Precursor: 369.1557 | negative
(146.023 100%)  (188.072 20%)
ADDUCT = [M-H]-
CANDIDATE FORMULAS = C16H26ClF3N2O2 (-1.4 ppm), C17H21F3N4O2 (+3.6 ppm), C16H31FO4S2 (-4.9 ppm); 77 CHNOPSFCl formulas within 10 ppm
FORMULA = C17H21F3N4O2
FRAGMENTS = 146.023 C6H3F3N-
SMILES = CN1CCC(N2CCC(NC(=O)c3cncc(C(F)(F)F)c3)CC2)C1=O
INSTRUMENT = Bruker timsTOF Pro 2
COLLISION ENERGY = 40 eV
CCS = 208.2
